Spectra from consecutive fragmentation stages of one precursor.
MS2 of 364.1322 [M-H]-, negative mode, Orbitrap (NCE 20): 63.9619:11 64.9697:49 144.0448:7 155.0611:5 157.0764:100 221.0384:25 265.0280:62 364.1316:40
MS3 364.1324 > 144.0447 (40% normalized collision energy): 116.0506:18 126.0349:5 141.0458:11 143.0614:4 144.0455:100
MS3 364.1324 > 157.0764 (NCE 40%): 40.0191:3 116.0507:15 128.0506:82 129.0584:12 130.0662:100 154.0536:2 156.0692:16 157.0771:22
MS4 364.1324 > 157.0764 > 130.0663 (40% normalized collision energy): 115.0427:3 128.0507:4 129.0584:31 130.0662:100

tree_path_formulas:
C17H22N3O4S- -(C7H13NO4S)-> C10H9N2- -(CHN)-> C9H8N-
formula	C17H23N3O4S
smiles	CC1CCN(S(=O)(=O)NC(Cc2c[nH]c3ccccc23)C(=O)O)CC1
name	(2R)-3-(1H-indol-3-yl)-2-{[(4-methylpiperidin-1-yl)sulfonyl]amino}propanoic acid
